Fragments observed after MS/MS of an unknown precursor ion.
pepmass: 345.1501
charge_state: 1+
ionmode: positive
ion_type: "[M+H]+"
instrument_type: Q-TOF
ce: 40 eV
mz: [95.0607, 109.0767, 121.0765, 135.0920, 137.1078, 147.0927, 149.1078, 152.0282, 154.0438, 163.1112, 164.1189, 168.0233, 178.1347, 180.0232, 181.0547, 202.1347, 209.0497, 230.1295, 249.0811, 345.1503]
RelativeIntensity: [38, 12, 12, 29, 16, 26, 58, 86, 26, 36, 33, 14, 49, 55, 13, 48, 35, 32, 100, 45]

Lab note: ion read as [M+H]+, so M = 345.1501 - 1.0073 = 344.1428 Da.
Formula: C16H20N6OS, +2.6 ppm, RDBE 10 (one of 68 candidates at 10 ppm).
Product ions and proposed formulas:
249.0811 C11H13N4OS+, loss of C5H8N2
209.0497 C8H9N4OS+, loss of C8H12N2
180.0232 C7H6N3OS+, loss of C9H15N3
178.1347 C10H16N3+, loss of C6H5N3OS
152.0282 C6H6N3S+, loss of C10H15N3O
149.1078 C9H13N2+, loss of C7H8N4OS
95.0607 C5H7N2+, loss of C11H14N4OS
Likely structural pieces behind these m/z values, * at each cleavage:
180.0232 *Cc1cc(=O)n2nc(C)sc2n1
178.1347 *CN1CCCC(c2cc(C)[nH]n2)C1
149.1078 *CCCC(C*)c1cc(C)[nH]n1
95.0607 *C(*)c1cc(C)[nH]n1
Match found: C16H20N6OS / Cc1cc(C2CCCN(Cc3cc(=O)n4nc(C)sc4n3)C2)n[nH]1
